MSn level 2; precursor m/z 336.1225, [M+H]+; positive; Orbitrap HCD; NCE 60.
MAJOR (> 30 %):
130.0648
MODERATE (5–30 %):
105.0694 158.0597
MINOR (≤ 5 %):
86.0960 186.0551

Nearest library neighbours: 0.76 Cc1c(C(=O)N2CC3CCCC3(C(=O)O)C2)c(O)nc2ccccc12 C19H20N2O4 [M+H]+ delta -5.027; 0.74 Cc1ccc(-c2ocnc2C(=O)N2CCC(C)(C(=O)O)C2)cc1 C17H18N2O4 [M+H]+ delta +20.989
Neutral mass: 335.1158
Give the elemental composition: C20H17NO4
Annotated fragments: 158.0597 C10H8NO+, 130.0648 C9H8N+, 105.0694 C8H9+
Annotated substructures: ester; ketone; benzene ring; pyridine
Assigned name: 2-(4-methylphenyl)-2-oxoethyl 2-hydroxy-6-methyl-4-quinolinecarboxylate
Give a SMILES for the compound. Cc1ccc(C(=O)COC(=O)c2cc(=O)[nH]c3ccc(C)cc23)cc1
